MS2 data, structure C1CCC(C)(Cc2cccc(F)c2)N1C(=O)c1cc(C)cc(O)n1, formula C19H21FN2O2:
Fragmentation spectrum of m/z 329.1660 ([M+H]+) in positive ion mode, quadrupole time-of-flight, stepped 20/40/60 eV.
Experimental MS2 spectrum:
peaks = [
    (80.0503,6),
    (81.0705,3),
    (83.0298,2),
    (103.0549,4),
    (108.0448,54),
    (109.0454,39),
    (115.0549,5),
    (123.0610,8),
    (133.0454,3),
    (135.0610,22),
    (136.0398,21),
    (149.0768,3),
    (153.0662,13),
    (165.0665,13),
    (177.1079,6),
    (311.1561,5),
    (329.1671,100)
]
Ion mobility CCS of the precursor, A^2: 175.6
